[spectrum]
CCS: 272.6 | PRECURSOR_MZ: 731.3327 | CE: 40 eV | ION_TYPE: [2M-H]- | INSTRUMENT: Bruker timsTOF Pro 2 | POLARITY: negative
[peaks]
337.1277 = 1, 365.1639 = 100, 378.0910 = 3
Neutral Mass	366.1692
Formula	C20H22N4O3
Fragments	365.1639 C20H21N4O3-
